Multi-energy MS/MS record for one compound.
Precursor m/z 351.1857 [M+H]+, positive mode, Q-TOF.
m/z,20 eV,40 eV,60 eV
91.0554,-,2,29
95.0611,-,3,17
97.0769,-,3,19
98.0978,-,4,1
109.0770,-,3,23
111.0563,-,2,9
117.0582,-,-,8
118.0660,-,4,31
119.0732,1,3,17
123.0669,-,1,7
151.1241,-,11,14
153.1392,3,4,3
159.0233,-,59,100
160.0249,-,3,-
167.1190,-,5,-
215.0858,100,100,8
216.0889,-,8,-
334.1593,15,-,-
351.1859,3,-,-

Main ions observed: 334.1593 C17H24N3O2S+, 151.1241 C9H15N2+, 119.0732 C8H9N+, 118.0660 C8H8N+, 109.0770 C6H9N2+, 97.0769 C5H9N2+, 95.0611 C5H7N2+, 91.0554 C7H7+. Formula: C17H26N4O2S. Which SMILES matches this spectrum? n1c(C)c(S(=O)(=O)NCC(N)c2ccccc2)c(C)n1CC(C)C.
